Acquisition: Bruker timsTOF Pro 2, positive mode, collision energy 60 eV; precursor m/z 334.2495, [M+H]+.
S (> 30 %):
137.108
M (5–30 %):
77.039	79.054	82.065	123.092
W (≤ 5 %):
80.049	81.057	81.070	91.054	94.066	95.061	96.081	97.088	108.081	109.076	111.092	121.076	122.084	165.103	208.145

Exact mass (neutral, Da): 333.2416. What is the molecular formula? C19H31N3O2. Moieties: amide; pyrazole. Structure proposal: CCOC1CC(NC(=O)C(C)c2c(C)nn(C)c2C)C12CCCC2. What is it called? N-{3-ethoxyspiro[3.4]octan-1-yl}-2-(1,3,5-trimethyl-1H-pyrazol-4-yl)propanamide.
